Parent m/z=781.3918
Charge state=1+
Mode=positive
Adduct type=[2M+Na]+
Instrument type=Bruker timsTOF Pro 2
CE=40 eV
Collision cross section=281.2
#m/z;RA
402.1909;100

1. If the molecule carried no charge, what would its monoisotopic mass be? 379.2008
2. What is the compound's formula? C21H25N5O2
